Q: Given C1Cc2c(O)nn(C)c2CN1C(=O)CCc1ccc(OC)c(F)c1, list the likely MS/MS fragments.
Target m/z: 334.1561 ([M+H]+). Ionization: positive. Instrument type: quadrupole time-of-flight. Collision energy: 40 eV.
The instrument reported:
moz = [82.0653,96.0444,109.0764,110.0601,111.0923,113.0716,124.0633,125.0714,137.0715,138.0664,139.0559,152.0824,153.0717,154.0981,194.0925,334.1582]
RelativeIntensity = [6.4,5.8,5.6,4.1,2.7,2.6,7.1,81.5,29.3,2.0,100.0,16.2,6.4,73.1,9.2,7.3]
ion = ["C5H8N+","C5H6NO+","C6H9N2+","C6H8NO+","C6H11N2+","C5H9N2O+","C6H8N2O+","C6H9N2O+","C7H9N2O+","C6H8N3O+","C8H8FO+","C7H10N3O+","C9H10FO+","","C9H12N3O2+","C17H21FN3O3+"]
CCS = 165.9
